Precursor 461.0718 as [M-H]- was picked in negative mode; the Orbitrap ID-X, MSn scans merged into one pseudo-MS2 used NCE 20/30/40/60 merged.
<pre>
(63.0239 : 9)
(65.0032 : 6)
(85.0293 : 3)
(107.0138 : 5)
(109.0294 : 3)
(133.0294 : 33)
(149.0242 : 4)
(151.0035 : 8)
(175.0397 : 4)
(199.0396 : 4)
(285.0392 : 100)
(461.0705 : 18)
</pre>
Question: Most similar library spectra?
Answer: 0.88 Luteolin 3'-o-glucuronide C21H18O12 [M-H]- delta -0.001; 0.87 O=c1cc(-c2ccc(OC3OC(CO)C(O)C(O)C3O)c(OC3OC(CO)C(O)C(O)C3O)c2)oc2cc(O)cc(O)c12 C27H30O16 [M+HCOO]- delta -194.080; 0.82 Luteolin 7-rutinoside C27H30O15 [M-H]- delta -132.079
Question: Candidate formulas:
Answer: C21H18O12 (-1.6 ppm), C18H18N6O5S2 (+2.3 ppm), C13H22Cl2F5N4O2P (+2.9 ppm), C19H18ClF3N2O6 (-3.2 ppm), C13H21F6N2O5PS (-4.8 ppm); 216 CHNOPSFCl formulas within 5 ppm
Question: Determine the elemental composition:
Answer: C21H18O12
Question: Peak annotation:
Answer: 285.0392 C15H9O6-; 175.0397 C10H7O3-; 151.0035 C7H3O4-; 149.0242 C8H5O3-; 133.0294 C8H5O2-; 107.0138 C6H3O2-; 65.0032 C4HO-; 63.0239 C5H3-
Question: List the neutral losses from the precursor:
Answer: C6H8O6 (an anhydro-hexuronic acid) to 285.0392
Question: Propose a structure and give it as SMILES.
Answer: O=C(O)C1OC(Oc2cc(O)c3c(=O)cc(-c4ccc(O)c(O)c4)oc3c2)C(O)C(O)C1O
Question: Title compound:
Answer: Luteolin-7-glucuronide
